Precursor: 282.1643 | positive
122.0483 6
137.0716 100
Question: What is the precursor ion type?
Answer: [M+H]+
Question: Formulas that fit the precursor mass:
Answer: C9H18F3N7 (-2.0 ppm), C14H23N3OS (+3.0 ppm), C10H23N3O6 (-5.9 ppm), C16H21F2NO (-7.5 ppm), C7H20FN9S (+8.5 ppm); 15 CHNOPSFCl formulas within 10 ppm
Question: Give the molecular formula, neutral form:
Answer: C14H23N3OS
Question: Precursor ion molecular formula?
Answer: C14H24N3OS+
Question: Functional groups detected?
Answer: amide; thioether; pyrazole
Question: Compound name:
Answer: 2-(propan-2-yl)-4-[5-(propan-2-yl)-1H-pyrazole-3-carbonyl]thiomorpholine
Question: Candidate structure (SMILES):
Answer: C(C)(C)c1cc(C(=O)N2CCSC(C(C)C)C2)n[nH]1
Question: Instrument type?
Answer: Bruker timsTOF Pro 2
Question: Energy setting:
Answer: 40 eV
Question: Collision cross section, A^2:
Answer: 167.5
